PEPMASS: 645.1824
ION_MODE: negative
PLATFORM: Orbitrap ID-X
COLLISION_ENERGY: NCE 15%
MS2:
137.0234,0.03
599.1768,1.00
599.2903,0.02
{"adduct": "[M+HCOO]-", "neutral_mass": "600.1843", "formula": "C30H32O13", "fragments": "599.1768 C30H31O13-", "np_class": "Terpenoids > Monoterpenoids > Pinane monoterpenoids", "smiles": "CC12CC3(O)OC(O1)C1(COC(=O)c4ccc(O)cc4)C3CC21OC1OC(COC(=O)c2ccccc2)C(O)C(O)C1O", "name": "Benzoyloxypaeoniflorin", "main_family": "Paeoniaceae"}
